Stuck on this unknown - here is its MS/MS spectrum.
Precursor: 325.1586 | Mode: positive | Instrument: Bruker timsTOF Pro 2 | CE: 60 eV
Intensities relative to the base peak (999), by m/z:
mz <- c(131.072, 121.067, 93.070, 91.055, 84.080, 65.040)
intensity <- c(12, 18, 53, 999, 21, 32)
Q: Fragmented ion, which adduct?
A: [M+H]+
Q: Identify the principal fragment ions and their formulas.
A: 93.070 C7H9+, 91.055 C7H7+, 65.040 C5H5+
Q: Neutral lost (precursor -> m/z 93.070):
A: C9H16N2O3S
Q: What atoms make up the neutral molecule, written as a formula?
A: C16H24N2O3S
Q: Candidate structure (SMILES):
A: c1(OC)ccccc1CN1CCC(S(=O)(=O)N2CCCC2)C1
Q: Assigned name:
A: 1-[(2-methoxyphenyl)methyl]-3-(pyrrolidine-1-sulfonyl)pyrrolidine
